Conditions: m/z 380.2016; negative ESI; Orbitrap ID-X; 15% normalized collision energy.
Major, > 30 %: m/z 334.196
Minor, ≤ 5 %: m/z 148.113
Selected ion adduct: [M+HCOO]-. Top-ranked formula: C18H29N3OS. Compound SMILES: CCCCc1ccc(NC(=S)NCCCN2CCOCC2)cc1.
